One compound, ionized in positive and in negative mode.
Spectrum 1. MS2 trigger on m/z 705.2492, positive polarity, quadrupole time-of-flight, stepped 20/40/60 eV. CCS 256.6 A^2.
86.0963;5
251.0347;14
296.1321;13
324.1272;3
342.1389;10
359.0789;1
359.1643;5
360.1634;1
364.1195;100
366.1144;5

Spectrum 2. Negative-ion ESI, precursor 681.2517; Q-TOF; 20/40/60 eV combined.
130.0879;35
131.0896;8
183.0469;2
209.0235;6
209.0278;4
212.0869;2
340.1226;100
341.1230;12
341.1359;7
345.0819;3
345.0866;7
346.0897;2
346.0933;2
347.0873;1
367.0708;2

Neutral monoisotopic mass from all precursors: 341.1300 from 705.2492 as [2M+Na]+; 341.1295 from 681.2517 as [2M-H]-.
{"formula": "C16H23NO5S", "fragments": "from the [2M+Na]+ precursor, 364.1195 C16H23NNaO5S+, 296.1321 C15H22NO3S+, 86.0963 C5H12N+", "smiles": "CCS(=O)(=O)c1cccc(CC(=O)NC(CC(C)C)C(=O)O)c1"}
